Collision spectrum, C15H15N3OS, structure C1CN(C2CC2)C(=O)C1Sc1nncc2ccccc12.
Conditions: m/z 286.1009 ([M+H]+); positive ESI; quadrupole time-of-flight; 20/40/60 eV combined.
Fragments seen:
117.058 9, 131.061 13 "C8H7N2+", 163.033 19 "C8H7N2S+", 168.069 14, 201.049 26 "C11H9N2S+", 229.044 46 "C12H9N2OS+", 253.122 9, 286.102 100 "C15H16N3OS+"
CCS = 161.5
